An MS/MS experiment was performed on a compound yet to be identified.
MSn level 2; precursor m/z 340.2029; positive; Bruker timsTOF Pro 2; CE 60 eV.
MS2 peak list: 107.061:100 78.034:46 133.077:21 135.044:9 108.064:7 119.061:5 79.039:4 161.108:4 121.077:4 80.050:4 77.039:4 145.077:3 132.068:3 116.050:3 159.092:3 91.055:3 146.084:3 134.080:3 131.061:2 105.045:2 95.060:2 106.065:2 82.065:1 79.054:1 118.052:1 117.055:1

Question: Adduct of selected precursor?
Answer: [M+H]+
Question: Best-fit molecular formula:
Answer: C20H25N3O2
Question: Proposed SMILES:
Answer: c1cc(C)ccc1OCC(=O)N(C)C1CCN(c2ccccn2)CC1
